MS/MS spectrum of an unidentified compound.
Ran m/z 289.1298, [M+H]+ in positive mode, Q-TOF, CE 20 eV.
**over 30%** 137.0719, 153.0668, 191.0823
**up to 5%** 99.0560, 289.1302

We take [M+H]+, so the intact neutral weighs 289.1298 - 1.0073 = 288.1225 Da.
Q: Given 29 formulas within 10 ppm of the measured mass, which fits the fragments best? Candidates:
C14H16N4O3 +1.0 ppm, 100%
C9H17ClN8O +4.0 ppm, 100%
C8H17N8O2P +4.6 ppm, 100%
C9H16F4N4O2 +5.5 ppm, 56%
Fragment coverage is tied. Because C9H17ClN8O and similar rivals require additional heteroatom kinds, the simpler C14H16N4O3 is chosen (+1.0 ppm; RDBE 9).
Which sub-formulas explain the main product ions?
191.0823 C10H11N2O2+, loss of C4H6N2O
153.0668 C7H9N2O2+, loss of C7H8N2O
137.0719 C7H9N2O+, loss of C7H8N2O2
The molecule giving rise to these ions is Cc1cc(NC(=O)CCn2nc3c(cc2=O)CCC3)no1 (C14H16N4O3).
